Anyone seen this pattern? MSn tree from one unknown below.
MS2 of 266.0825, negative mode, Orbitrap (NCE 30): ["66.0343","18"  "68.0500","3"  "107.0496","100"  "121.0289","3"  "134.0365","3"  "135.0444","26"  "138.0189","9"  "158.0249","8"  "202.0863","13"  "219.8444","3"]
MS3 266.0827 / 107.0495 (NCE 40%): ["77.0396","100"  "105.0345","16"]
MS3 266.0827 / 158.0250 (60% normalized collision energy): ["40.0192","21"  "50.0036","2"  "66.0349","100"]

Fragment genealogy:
C13H13FNO4-, minus C6H6FNO3 gives C7H7O-
C13H13FNO4-, minus C4H9FO2 gives C9H4NO2-
- which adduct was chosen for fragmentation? [M-H]-
- What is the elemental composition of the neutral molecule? C13H14FNO4
- Candidate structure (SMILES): O=C(O)C1CC(F)CN1C(=O)OCc1ccccc1
